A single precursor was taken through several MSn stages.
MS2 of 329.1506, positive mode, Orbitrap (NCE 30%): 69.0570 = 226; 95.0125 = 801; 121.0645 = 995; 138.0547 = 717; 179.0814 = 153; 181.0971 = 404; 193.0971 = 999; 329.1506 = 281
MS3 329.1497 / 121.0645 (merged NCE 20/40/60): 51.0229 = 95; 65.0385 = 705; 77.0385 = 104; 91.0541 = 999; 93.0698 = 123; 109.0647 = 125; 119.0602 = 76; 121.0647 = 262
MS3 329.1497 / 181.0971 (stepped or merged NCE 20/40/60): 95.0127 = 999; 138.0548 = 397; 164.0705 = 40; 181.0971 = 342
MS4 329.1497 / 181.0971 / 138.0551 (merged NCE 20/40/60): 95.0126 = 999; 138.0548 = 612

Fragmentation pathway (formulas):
C18H21N2O4+, minus C10H12N2O3 gives C8H9O+
C18H21N2O4+, minus C9H8O2 gives C9H13N2O2+, minus C2H5N gives C7H8NO2+
Q: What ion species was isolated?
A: [M+H]+
Q: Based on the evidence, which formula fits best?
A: C18H20N2O4
Q: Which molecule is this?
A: 1-[4-(furan-2-carbonyl)piperazin-1-yl]-2-(2-methylphenoxy)ethanone
Q: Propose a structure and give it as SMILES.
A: c1(C)ccccc1OCC(=O)N1CCN(C(=O)c2ccco2)CC1
